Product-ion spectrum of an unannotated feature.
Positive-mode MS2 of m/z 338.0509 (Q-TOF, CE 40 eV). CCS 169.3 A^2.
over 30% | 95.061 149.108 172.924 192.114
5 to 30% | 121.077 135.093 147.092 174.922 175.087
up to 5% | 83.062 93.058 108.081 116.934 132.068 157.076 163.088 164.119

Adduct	[M+H]+
Formula	C14H16BrN3O2
Smiles	Cc1cc(C2CCCN(C(=O)c3ccc(Br)o3)C2)n[nH]1
